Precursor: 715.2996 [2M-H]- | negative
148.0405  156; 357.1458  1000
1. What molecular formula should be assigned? C19H22N2O5
2. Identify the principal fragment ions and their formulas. 357.1458 C19H21N2O5-; 148.0405 C8H6NO2-
3. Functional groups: carboxylic acid, amide, methoxy, nitrile, benzene ring, pyrrolidine
4. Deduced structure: COc1cc(C#N)ccc1OCC(=O)N1C(C(=O)O)CC2CCCCC21
5. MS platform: Bruker timsTOF Pro 2
6. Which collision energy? 20 eV
7. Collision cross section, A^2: 267.6
